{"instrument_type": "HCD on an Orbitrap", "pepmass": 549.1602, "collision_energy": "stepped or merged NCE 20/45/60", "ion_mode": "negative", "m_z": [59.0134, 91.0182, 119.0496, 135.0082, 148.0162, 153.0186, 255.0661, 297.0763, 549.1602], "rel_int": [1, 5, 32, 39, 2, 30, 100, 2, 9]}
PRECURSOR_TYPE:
[M-H]-
Formulas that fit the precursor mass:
C26H30O13 (-2.1 ppm), C16H30ClF6N6O4P (+2.9 ppm), C19H27F5N4O9 (-4.3 ppm); 315 CHNOPSFCl formulas within 5 ppm
Composition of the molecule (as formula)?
C26H30O13
RDBE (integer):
12
Can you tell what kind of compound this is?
Flavonoids
functional_groups:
ketone, phenol, alcohol, glycoside, benzene ring
Compound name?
Liquiritin apioside
Please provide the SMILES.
O=C1CC(c2ccc(OC3OC(CO)C(O)C(O)C3OC3OCC(O)(CO)C3O)cc2)Oc2cc(O)ccc21
Family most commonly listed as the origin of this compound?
Fabaceae
